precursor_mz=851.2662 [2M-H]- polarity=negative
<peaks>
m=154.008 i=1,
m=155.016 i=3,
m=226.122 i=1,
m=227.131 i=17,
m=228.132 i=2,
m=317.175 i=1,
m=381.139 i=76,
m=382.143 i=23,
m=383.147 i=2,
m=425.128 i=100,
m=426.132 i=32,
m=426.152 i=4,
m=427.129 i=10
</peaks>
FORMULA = C21H22N4O4S
SMILES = Cc1ccc(C(=O)O)cc1S(=O)(=O)Nc1cccc(-c2nnc3n2CCCCC3)c1
INSTRUMENT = Bruker timsTOF Pro 2
COLLISION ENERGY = 60 eV
CCS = 268.6
